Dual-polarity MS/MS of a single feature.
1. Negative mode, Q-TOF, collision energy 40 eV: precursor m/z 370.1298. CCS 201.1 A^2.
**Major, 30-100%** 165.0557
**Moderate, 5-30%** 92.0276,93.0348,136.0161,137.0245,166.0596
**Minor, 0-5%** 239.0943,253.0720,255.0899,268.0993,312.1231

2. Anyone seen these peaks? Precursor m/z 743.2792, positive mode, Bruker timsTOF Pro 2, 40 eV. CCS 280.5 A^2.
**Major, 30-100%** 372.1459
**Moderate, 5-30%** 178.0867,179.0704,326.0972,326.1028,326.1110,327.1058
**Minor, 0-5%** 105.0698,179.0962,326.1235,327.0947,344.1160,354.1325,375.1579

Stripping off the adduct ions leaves 371.1371 from 370.1298 as [M-H]-, 371.1360 from 743.2792 as [2M+H]+.
1. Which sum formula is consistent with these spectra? C20H21NO6
2. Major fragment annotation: from the [M-H]- precursor, 165.0557 C9H9O3-; 137.0245 C7H5O3-; 136.0161 C7H4O3-; 93.0348 C6H5O-; 92.0276 C6H4O-
3. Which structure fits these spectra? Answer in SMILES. O1CCCOc2ccc(NC(=O)COc3ccc(C(=O)OCC)cc3)cc21
